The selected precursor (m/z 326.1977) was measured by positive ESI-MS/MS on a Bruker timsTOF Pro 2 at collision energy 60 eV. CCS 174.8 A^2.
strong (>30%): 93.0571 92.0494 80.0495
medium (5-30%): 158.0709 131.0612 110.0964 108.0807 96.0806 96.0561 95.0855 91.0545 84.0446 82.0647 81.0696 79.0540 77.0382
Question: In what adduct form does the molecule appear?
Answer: [M+H]+
Question: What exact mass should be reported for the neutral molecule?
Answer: 325.1903
Question: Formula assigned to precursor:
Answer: C18H24N5O+
Question: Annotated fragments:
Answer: 158.0709 C9H8N3+, 110.0964 C7H12N+, 108.0807 C7H10N+, 96.0561 C4H6N3+, 93.0571 C6H7N+, 92.0494 C6H6N+, 80.0495 C5H6N+, 79.0540 C6H7+
Question: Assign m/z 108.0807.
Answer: C7H10N+
Question: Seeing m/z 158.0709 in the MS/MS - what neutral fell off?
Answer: C9H16N2O
Question: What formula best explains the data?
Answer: C18H23N5O
Question: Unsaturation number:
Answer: 10
Question: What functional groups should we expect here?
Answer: amide; secondary amine; pyridine; piperidine; pyrazole
Question: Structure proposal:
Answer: O=C(Nc1cnn(Cc2ccncc2)c1)C1CC1C1CCNCC1
Question: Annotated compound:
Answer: (1R,2S)-2-(piperidin-4-yl)-N-{1-[(pyridin-4-yl)methyl]-1H-pyrazol-4-yl}cyclopropane-1-carboxamide
